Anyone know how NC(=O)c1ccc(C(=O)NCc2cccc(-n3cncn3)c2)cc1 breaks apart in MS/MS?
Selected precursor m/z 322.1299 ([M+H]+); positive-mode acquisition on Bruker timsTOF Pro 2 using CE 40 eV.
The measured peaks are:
strong (>30%): 158.072 [C9H8N3+] 305.104 [C17H13N4O2+]
medium (5-30%): 77.039 [C6H5+] 104.050 [C7H6N+] 105.034 [C7H5O+] 116.050 [C8H6N+] 119.061 [C7H7N2+] 131.061 [C8H7N2+] 145.041 [C8H5N2O+] 148.040 [C8H6NO2+]
weak (<5%): 89.039 [C7H5+] 118.053 [C7H6N2+] 173.082 [C9H9N4+] 193.076 249.114 [C15H13N4+] 277.110 [C16H13N4O+]
